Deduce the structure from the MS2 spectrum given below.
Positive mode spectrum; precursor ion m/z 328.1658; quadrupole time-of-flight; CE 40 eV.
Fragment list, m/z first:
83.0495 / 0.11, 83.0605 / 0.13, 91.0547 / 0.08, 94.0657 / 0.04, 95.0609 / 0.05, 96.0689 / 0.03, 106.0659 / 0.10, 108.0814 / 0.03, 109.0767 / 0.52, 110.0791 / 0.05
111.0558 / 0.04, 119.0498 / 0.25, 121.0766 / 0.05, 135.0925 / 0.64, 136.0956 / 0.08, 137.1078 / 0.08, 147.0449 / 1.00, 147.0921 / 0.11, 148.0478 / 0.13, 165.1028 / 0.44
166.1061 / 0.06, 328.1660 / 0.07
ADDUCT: [M+H]+
FORMULA: C18H21N3O3
SMILES: Cn1cncc1C1CC(NC(=O)c2ccc3c(c2)COC3)CCO1
